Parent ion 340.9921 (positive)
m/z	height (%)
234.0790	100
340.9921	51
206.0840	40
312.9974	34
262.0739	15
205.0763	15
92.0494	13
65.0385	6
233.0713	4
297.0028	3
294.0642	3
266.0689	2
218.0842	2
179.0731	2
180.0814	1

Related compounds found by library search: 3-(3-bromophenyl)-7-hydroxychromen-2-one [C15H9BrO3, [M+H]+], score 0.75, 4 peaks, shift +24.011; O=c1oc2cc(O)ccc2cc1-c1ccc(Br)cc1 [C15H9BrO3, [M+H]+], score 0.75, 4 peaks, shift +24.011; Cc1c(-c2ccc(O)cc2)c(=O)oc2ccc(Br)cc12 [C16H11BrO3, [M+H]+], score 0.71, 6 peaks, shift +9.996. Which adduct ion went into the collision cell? [M+H]+. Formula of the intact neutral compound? C16H9BrN2O2. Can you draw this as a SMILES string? c1ccc2nc(-c3cc4cc(Br)ccc4oc3=O)[nH]c2c1. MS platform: Orbitrap ID-X. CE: 60% (normalized).
